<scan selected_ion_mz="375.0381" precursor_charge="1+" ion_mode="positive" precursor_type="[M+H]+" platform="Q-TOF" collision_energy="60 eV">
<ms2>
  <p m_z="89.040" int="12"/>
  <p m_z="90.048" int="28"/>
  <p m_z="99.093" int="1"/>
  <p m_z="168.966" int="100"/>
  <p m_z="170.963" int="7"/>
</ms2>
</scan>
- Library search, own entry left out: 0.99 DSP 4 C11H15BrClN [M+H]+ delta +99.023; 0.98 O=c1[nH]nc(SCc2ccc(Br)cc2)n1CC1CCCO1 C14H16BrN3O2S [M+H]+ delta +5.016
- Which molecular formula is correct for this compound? C14H19BrN2O3S
- Peak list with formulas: 168.966 C7H6Br+, 90.048 C7H6+, 89.040 C7H5+
- What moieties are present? amide, sulfone, secondary amine, benzene ring, piperazine, aryl bromide
- Structure, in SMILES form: CC1CN(C(=O)CS(=O)(=O)Cc2cccc(Br)c2)CCN1
